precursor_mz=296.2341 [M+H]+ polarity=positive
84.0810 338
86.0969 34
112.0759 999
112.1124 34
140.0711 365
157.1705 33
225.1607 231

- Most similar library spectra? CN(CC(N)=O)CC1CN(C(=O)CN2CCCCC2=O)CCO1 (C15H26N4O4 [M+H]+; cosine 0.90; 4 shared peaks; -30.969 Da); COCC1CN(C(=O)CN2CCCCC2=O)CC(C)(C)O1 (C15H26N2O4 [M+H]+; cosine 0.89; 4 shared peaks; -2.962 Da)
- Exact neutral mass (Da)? 295.2260
- what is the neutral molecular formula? C16H29N3O2
- Which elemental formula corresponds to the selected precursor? C16H30N3O2+
- MS2 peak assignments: 225.1607 C12H21N2O2+; 140.0711 C7H10NO2+; 112.0759 C6H10NO+; 86.0969 C5H12N+; 84.0810 C5H10N+
- Propose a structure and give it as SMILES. CCN(CCCN1CCCC1)C(=O)CN1CCCCC1=O
- Structure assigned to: N-ethyl-2-(2-oxopiperidin-1-yl)-N-[3-(pyrrolidin-1-yl)propyl]acetamide
- Instrument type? Bruker timsTOF Pro 2
- Collision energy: 40 eV
- Collision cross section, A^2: 165.6
